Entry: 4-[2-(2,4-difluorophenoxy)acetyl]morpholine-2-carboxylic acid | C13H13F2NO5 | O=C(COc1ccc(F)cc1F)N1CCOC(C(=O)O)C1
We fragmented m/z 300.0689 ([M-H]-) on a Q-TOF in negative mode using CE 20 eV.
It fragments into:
129.016 ... 100,
130.051 ... 18,
208.078 ... 12,
300.069 ... 90
